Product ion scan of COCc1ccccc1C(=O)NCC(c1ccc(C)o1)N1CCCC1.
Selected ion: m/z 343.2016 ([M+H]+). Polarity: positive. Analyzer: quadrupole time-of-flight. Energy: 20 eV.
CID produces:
149.0602 100; 272.1287 43; 240.1026 42; 343.2018 4; 198.0916 3; 95.0494 3
CCS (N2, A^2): 183.6
